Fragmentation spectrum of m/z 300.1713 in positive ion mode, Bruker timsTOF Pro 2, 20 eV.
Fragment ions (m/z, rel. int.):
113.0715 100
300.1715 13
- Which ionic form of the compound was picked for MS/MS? [M+H]+
- Anyone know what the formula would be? C17H21N3O2
- Tentative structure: Cc1nc(NC(=O)NCC2CCCc3ccccc32)oc1C
